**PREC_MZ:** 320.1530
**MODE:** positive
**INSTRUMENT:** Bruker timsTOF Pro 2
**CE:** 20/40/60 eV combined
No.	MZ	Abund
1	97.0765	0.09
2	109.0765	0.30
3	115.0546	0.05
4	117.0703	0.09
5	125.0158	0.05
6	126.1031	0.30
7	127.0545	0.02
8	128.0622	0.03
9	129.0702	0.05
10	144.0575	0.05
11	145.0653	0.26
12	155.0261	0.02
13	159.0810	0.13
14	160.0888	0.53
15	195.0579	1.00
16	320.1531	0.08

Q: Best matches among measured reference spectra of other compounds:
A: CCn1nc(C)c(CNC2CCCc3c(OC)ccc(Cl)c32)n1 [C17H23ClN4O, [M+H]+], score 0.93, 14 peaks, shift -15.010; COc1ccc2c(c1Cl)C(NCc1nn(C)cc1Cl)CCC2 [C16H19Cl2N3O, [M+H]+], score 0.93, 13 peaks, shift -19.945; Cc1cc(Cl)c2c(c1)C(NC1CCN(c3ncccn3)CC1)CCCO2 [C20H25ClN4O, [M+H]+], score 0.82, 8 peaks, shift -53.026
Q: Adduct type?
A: [M+H]+
Q: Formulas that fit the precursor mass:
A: C13H23FN3O3P (-1.2 ppm), C17H22ClN3O (+1.8 ppm), C15H26FNOS2 (+5.4 ppm); 33 CHNOPSFCl formulas within 10 ppm
Q: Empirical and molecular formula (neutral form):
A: C17H22ClN3O
Q: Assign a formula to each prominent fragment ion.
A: 195.0579 C11H12ClO+; 159.0810 C11H11O+; 145.0653 C10H9O+; 126.1031 C6H12N3+; 109.0765 C6H9N2+
Q: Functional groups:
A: methoxy; secondary amine; benzene ring; pyrazole; aryl chloride
Q: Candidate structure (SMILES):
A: COc1ccc(Cl)c2c1CCCC2NCc1cc(C)nn1C
